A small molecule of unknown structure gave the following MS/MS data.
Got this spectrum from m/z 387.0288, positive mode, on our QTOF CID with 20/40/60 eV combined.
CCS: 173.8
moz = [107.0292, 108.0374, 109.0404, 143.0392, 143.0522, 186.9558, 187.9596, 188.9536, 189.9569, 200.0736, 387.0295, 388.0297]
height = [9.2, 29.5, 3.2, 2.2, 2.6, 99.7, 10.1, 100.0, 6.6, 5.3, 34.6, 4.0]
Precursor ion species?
[M+H]+
Elemental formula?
C14H16BrFN4OS
SMILES:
Cn1c(SCc2ccc(F)cc2Br)nnc1N1CCOCC1
